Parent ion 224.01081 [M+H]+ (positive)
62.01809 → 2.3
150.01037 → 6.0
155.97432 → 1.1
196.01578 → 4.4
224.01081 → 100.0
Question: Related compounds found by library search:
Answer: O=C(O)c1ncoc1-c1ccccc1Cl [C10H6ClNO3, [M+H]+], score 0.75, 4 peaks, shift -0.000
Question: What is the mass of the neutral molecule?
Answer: 223.0036
Question: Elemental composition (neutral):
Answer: C10H6ClNO3
Question: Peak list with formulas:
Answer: 196.01578 C9H7ClNO2+, 150.01037 C8H5ClN+
Question: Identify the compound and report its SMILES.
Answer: O=C(O)c1coc(-c2ccccc2Cl)n1
Question: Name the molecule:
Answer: 2-(2-chlorophenyl)-1,3-oxazole-4-carboxylic acid
Question: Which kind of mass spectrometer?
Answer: Orbitrap ID-X
Question: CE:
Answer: NCE 20%
